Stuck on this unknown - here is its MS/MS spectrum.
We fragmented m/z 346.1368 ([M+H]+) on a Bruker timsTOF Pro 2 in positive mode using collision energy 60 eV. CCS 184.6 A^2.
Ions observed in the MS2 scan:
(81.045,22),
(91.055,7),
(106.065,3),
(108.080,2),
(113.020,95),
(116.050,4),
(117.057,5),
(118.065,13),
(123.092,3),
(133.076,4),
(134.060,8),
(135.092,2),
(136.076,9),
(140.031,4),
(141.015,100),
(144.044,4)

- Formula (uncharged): C18H17F2N3O2
- 2D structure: CCNC(=O)N1CCc2ccc(NC(=O)c3ccc(F)c(F)c3)cc21
